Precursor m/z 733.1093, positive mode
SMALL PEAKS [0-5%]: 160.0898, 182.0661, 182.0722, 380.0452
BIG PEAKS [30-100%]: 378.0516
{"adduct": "[2M+Na]+", "formula": "C15H12F3N3O2S", "instrument": "Bruker timsTOF Pro 2", "collision_energy": "stepped 20/40/60 eV", "ccs": "259.3"}
